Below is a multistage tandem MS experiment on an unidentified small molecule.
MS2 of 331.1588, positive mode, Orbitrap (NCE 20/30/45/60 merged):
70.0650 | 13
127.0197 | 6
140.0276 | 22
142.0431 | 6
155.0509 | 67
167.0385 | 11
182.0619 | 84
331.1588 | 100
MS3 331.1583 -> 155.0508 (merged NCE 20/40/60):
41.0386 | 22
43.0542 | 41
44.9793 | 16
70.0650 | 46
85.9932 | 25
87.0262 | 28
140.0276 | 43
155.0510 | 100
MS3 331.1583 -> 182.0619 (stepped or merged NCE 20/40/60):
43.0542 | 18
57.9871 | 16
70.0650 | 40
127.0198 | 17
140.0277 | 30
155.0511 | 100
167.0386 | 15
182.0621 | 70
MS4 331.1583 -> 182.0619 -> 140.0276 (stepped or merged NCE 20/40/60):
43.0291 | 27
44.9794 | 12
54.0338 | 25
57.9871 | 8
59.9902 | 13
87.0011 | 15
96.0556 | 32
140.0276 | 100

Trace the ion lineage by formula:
C17H23N4OS+ -(C10H13O)-> C7H10N4S+ -(C2H4N)-> C5H6N3S+
- Precursor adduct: [M+H]+
- What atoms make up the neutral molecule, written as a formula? C17H22N4OS
- Structure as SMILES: CC(C)c1nnc2sc(COc3ccc(C(C)(C)C)cc3)nn12
